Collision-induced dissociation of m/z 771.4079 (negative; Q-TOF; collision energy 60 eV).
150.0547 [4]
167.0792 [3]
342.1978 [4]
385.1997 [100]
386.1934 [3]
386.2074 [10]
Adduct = [2M-H]-
Formula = C19H26N6O3
Rdbe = 10
Smiles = C(C(=O)N1CCCC(c2nnc3n2CCC3)C1)N1C(=O)NC2(CCCC2)C1=O
